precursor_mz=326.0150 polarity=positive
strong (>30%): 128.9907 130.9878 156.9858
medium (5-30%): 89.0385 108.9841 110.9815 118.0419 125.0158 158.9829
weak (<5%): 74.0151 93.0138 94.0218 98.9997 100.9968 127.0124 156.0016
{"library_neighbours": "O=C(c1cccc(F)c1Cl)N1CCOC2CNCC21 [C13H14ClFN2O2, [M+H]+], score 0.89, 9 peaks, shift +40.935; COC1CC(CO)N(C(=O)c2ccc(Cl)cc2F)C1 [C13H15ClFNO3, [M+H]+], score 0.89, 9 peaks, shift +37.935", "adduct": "[M+H]+", "candidate_formulas": "C16H8ClN3OS (+0.2 ppm), C15H10Cl2FNO2 (+1.4 ppm), C11H11ClF2NO4P (-1.6 ppm), C9H12Cl2F3NO4 (-5.6 ppm), C9H10F2N3O4PS (-6.3 ppm); 90 CHNOPSFCl formulas within 10 ppm", "formula": "C15H10Cl2FNO2", "name": "2-chloro-N-(5-chloro-2,3-dihydro-1-benzofuran-7-yl)-4-fluorobenzamide", "smiles": "O=C(Nc1cc(Cl)cc2c1OCC2)c1ccc(F)cc1Cl", "instrument": "Bruker timsTOF Pro 2", "collision_energy": "60 eV", "ccs": "165.8"}
